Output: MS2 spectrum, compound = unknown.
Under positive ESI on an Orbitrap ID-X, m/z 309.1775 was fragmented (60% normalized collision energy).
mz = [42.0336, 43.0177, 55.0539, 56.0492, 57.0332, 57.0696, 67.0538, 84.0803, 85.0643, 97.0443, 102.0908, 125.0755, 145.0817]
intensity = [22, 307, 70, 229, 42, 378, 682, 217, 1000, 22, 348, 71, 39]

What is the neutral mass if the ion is [M+H]+? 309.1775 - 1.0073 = 308.1702 Da.
Accurate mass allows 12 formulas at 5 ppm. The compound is C14H23F3N2O2 (-3.0 ppm, 3 rings plus double bonds).
Fragments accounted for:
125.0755 C8H10F+, loss of C6H14F2N2O2
102.0908 C5H12NO+, loss of C9H12F3NO
85.0643 C5H9O+, loss of C9H15F3N2O
84.0803 C5H10N+, loss of C9H14F3NO2
67.0538 C5H7+, loss of C9H17F3N2O2
57.0696 C4H9+, loss of C10H15F3N2O2; butyl cation
56.0492 C3H6N+, loss of C11H18F3NO2
55.0539 C4H7+, loss of C10H17F3N2O2
43.0177 C2H3O+, loss of C12H21F3N2O
Candidate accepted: O=C(NCC1CCCC(C(F)(F)F)C1)NCC1CCCO1, C14H23F3N2O2.
